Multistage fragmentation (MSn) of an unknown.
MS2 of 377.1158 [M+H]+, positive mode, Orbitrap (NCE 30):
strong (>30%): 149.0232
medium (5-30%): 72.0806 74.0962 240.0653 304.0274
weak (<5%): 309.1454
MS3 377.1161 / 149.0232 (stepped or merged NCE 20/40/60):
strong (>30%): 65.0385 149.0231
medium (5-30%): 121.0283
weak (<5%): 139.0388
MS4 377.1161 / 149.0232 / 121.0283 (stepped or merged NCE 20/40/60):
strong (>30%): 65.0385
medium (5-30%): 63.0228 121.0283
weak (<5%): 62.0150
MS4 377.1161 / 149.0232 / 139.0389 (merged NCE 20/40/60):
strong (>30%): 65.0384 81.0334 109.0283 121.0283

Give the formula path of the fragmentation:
C18H21N2O5S+, minus C10H16N2O2S gives C8H5O3+, minus CO gives C7H5O2+
Q: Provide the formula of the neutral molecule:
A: C18H20N2O5S
Q: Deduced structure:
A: c1(NC(=O)c2ccc3c(c2)OCO3)ccc(S(=O)(=O)N(CC)CC)cc1
